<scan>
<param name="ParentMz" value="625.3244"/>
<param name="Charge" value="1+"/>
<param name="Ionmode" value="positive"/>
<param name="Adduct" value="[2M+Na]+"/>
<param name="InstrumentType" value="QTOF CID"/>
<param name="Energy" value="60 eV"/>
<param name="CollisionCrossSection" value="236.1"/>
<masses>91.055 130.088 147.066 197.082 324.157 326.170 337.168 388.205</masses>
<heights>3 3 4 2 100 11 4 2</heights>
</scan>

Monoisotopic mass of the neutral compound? 301.1678
Formula: C18H23NO3
Fragmentation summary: 324.157 C18H23NNaO3+; 91.055 C7H7+
Structural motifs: carboxylic acid, amide, benzene ring, piperidine
What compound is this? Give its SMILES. O=C(O)C1CCN(C(=O)CC2CCc3ccccc3C2)CC1
